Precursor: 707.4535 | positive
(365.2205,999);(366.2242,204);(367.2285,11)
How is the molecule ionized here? [2M+Na]+
Elemental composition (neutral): C21H30N2O2
Instrument: Bruker timsTOF Pro 2
CE: 60 eV
CCS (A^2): 254.3
